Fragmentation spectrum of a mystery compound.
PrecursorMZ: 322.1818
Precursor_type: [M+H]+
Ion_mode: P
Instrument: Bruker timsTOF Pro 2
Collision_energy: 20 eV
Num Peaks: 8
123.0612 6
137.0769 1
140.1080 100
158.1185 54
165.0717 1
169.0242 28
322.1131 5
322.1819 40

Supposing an [M+H]+ ion, M works out to 322.1818 - 1.0073 = 321.1745 Da.
Taking C18H24FNO3 from the 23 candidates at 10 ppm (+1.6 ppm error, RDBE 7).
Which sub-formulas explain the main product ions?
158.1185 C8H16NO2+, loss of C10H9FO
140.1080 C8H14NO+, loss of C10H11FO2
123.0612 C8H8F+, loss of C10H17NO3
Interpreted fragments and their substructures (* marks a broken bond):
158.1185 *N1CCCCC1CCC(=O)O
123.0612 *C(C)c1cccc(F)c1
Result: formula C18H24FNO3, SMILES CC(CC(=O)N1CCCCC1CCC(=O)O)c1cccc(F)c1
